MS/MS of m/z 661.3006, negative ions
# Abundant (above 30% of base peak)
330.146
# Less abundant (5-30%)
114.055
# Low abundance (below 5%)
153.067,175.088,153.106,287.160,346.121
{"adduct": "[2M-H]-", "neutral_mass": "331.1532", "formula": "C17H21N3O4", "fragments": "330.146 C17H20N3O4-, 114.055 C5H8NO2-", "smiles": "O=C(O)C1CCCN1C(=O)CN1CCC(c2ccccc2)NC1=O", "instrument": "Bruker timsTOF Pro 2", "collision_energy": "20/40/60 eV combined", "ccs": "242.9"}
